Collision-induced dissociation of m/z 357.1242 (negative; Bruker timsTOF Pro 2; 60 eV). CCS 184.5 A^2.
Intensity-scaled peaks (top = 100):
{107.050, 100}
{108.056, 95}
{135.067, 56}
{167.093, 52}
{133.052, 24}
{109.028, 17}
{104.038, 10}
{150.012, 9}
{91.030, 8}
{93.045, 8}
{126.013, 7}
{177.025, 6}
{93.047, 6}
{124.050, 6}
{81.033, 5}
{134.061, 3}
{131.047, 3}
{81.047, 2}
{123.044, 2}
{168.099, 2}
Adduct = [M-H]-
Neutral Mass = 358.1309
Formula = C17H19ClN6O
Rdbe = 11
Groups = methoxy; tertiary amine; benzene ring; pyrrolidine; pyrazole; aryl chloride
Smiles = n1nc(C2CN(Cc3cnn(-c4ccc(Cl)cc4)c3)CC2OC)c[nH]1
